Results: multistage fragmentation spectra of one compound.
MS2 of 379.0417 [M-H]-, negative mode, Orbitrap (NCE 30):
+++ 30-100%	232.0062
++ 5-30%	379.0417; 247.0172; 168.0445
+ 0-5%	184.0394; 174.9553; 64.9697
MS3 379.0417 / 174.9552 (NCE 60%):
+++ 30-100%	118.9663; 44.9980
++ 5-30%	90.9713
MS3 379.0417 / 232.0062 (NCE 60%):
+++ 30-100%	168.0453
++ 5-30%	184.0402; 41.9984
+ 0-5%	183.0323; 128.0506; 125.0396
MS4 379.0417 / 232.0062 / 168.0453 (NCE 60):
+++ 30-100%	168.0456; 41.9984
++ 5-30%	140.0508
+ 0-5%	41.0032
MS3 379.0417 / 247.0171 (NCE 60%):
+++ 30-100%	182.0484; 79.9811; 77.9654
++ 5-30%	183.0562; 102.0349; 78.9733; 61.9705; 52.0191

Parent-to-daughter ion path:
C16H15N2O5S2-, minus C5H9NO2S gives C11H6NO3S-, minus O2S gives C11H6NO-
C16H15N2O5S2-, minus C5H8O2S gives C11H7N2O3S-
Question: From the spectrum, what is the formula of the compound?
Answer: C16H16N2O5S2
Question: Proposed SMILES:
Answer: CSCCC(NS(=O)(=O)c1ccc2c3c(cccc13)C(=O)N2)C(=O)O
